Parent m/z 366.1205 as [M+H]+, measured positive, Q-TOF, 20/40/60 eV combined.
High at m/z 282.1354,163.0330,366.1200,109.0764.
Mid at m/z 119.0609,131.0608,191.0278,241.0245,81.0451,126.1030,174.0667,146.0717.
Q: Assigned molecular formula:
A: C16H17F2N5OS
Q: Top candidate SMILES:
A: CC(Cn1cccn1)NC(=O)Cn1c(SC(F)F)nc2ccccc21
